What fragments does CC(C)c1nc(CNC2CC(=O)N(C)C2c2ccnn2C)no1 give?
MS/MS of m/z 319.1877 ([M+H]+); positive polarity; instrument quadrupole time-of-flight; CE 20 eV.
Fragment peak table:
Masse 95.061 Int. 42 C5H7N2+, Masse 148.088 Int. 10 C8H10N3+, Masse 150.103 Int. 10 C8H12N3+, Masse 164.083 Int. 10 C8H10N3O+, Masse 167.094 Int. 8 C7H11N4O+, Masse 176.084 Int. 59 C9H10N3O+, Masse 178.098 Int. 21 C9H12N3O+, Masse 189.114 Int. 6 C10H13N4+, Masse 194.094 Int. 27 C9H12N3O2+, Masse 207.125 Int. 100 C10H15N4O+, Masse 218.104 Int. 12 C10H12N5O+, Masse 237.136 Int. 11 C11H17N4O2+, Masse 246.135 Int. 5 C12H16N5O+, Masse 249.146 Int. 10 C11H17N6O+, Masse 288.147 Int. 77 C14H18N5O2+, Masse 319.189 Int. 44 C15H23N6O2+.
Collision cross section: 179.8
